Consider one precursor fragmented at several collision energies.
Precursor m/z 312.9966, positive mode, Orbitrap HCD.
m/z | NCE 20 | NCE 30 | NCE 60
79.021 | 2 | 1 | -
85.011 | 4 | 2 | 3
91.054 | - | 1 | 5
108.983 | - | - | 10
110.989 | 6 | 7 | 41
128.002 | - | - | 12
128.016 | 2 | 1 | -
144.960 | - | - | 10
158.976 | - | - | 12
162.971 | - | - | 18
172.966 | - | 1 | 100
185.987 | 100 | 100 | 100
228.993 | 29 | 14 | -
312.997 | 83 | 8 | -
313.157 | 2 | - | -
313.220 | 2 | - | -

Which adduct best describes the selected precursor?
[M+H]+
Annotate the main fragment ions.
228.993 C9H7Cl2N2O+; 185.987 C8H6Cl2N+; 144.960 C6H3Cl2+; 110.989 C5H3OS+; 108.983 C6H2Cl+
What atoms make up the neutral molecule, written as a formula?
C13H10Cl2N2OS
Structure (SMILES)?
CC(=NNC(=O)c1cccs1)c1cc(Cl)ccc1Cl
Substance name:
N'-[1-(2,5-dichlorophenyl)ethylidene]-2-thiophenecarbohydrazide
